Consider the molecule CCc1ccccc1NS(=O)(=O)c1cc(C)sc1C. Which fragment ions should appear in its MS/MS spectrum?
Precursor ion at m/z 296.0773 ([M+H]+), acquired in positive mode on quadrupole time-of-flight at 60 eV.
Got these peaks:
121.088 3 C8H11N+
120.081 6 C8H10N+
116.051 4
106.065 100 C7H8N+
93.057 3 C6H7N+
91.055 2 C7H7+
77.038 12 C6H5+
